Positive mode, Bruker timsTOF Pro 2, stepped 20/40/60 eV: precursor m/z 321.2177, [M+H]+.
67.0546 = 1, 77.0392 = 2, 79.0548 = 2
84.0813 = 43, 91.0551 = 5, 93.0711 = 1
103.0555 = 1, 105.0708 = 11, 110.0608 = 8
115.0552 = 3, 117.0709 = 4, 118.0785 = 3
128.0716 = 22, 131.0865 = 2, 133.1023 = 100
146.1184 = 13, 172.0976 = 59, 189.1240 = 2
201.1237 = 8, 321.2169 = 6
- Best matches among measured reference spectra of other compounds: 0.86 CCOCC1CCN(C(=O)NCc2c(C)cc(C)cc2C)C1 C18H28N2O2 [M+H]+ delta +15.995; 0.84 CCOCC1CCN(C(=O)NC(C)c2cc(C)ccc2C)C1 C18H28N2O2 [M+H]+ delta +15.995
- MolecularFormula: C18H28N2O3
- Major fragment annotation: 172.0976 C8H14NO3+; 146.1184 C7H16NO2+; 133.1023 C10H13+; 128.0716 C6H10NO2+; 84.0813 C5H10N+
- RDBE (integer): 6
- Compound: 3-(2-hydroxyethoxy)-N-[(2,4,6-trimethylphenyl)methyl]piperidine-1-carboxamide
- Structure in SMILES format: Cc1cc(C)c(CNC(=O)N2CCCC(OCCO)C2)c(C)c1
